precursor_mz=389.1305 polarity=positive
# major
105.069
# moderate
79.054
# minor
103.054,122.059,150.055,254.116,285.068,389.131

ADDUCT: [M+H]+
NEUTRAL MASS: 388.1245
FORMULA: C23H20N2O2S
PRECURSOR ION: C23H21N2O2S+
SMILES: Oc1ccc(-c2csc(=Nc3ccccc3)n2CCc2ccccc2)c(O)c1
INSTRUMENT: Orbitrap ID-X
COLLISION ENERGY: NCE 45
